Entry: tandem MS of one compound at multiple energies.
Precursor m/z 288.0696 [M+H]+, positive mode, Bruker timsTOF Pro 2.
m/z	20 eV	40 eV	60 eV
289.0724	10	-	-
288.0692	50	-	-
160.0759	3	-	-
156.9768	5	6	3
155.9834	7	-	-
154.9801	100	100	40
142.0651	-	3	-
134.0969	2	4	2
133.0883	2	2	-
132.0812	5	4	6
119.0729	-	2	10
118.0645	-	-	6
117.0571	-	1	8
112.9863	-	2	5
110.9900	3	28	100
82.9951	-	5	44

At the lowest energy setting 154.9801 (C6H3O3S+) is the base peak; at the highest, 110.9900 (C5H3OS+) is.
Q: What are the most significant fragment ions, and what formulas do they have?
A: 154.9801 C6H3O3S+, 110.9900 C5H3OS+, 82.9951 C4H3S+
Q: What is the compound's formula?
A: C15H13NO3S
Q: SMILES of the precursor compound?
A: OC(=O)c1ccc(C(=O)N2CCc3cccc(C)c32)s1
